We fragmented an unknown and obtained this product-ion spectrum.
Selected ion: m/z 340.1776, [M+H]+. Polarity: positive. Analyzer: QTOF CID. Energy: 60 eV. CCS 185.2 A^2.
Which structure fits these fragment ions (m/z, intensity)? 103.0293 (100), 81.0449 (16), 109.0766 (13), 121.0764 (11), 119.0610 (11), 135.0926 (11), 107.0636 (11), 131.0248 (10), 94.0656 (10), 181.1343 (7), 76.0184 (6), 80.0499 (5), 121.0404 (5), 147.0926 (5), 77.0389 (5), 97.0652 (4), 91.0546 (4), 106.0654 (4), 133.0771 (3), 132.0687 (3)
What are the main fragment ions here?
109.0766 C6H9N2+, 103.0293 C6H3N2+, 81.0449 C4H5N2+
What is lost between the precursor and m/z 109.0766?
C12H13N3O2
Write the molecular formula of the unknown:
C18H21N5O2
What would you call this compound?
4-cyano-N-{[(2R,3S)-2-(1-ethyl-1H-pyrazol-5-yl)oxan-3-yl]methyl}pyridine-2-carboxamide
What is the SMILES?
CCn1nccc1C1OCCCC1CNC(=O)c1cc(C#N)ccn1
